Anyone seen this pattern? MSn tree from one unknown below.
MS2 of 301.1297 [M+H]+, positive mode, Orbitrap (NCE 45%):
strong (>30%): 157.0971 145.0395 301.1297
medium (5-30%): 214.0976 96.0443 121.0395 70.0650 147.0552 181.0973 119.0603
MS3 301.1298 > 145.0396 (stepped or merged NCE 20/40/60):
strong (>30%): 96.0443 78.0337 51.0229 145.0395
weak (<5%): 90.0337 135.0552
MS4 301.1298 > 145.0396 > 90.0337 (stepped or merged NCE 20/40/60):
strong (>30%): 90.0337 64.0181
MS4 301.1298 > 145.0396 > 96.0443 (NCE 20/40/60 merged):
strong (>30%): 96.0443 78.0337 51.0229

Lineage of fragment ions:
C15H17N4O3+ -(C7H12N2O2)-> C8H5N2O+ -(C2HNO)-> C6H4N+
Best-fit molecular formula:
C15H16N4O3
SMILES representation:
O=C1OCCN1C1CCN(c2cc(=O)n3ccccc3n2)C1
